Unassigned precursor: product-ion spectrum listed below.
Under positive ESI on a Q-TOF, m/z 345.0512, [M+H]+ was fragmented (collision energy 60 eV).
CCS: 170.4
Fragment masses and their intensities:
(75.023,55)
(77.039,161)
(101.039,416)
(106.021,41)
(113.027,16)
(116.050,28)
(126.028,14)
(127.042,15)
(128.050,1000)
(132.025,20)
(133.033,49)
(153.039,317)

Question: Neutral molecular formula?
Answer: C17H10F2N2O2S
Question: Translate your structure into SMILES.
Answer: C#Cc1cc(F)c(NS(=O)(=O)c2cccc3cccnc23)c(F)c1
